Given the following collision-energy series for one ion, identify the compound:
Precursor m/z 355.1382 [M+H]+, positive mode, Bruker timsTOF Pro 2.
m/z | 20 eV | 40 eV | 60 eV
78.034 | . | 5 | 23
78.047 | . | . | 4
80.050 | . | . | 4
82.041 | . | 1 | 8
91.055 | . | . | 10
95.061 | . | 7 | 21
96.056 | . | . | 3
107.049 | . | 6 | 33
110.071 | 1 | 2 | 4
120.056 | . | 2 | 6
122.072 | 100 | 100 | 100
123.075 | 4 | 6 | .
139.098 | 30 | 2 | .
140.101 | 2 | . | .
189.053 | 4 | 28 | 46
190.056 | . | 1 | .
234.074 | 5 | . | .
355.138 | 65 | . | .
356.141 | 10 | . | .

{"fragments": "189.053 C9H8F3O+, 107.049 C7H7O+, 78.034 C5H4N+", "formula": "C16H17F3N4O2", "smiles": "O=C(Cc1cccc(OCC(F)(F)F)c1)NC1(c2nnc[nH]2)CCC1"}
